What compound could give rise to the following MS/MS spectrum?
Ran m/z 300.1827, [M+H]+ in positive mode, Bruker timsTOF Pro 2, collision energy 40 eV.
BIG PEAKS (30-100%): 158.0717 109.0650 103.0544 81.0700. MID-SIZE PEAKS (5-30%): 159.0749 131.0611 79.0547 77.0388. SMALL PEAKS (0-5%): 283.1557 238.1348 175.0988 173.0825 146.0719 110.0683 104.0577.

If [M+H]+ is correct, the neutral compound is 300.1827 - 1.0073 = 299.1754 Da.
Mass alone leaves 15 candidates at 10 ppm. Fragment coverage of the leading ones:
C13H22FN5O2 -1.1 ppm, 57%
C16H21N5O +2.7 ppm, 96%
C14H26N3O2P -2.8 ppm, 55%
C8H25N7O3S +4.9 ppm, 38%
C13H25N5OS -8.5 ppm, 51%
Result: C16H21N5O explains the most MS/MS signal at +2.7 ppm, RDBE 9.
Explaining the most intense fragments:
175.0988 C9H11N4+, loss of C7H11NO
173.0825 C9H9N4+, loss of C7H13NO
158.0717 C9H8N3+, loss of C7H14N2O
109.0650 C7H9O+, loss of C9H13N5
81.0700 C6H9+, loss of C10H13N5O
79.0547 C6H7+, loss of C10H15N5O
77.0388 C6H5+, loss of C10H17N5O; phenyl
Suggested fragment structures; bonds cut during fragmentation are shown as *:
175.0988 *NCc1ncn(-c2ccccc2)n1
173.0825 *NCc1ncn(-c2ccccc2)n1
158.0717 *Cc1ncn(-c2ccccc2)n1
109.0650 *C(=O)C1CCCCC1*
Verdict: N(Cc1ncn(-c2ccccc2)n1)C1CCCCC1C(N)=O (formula C16H21N5O).
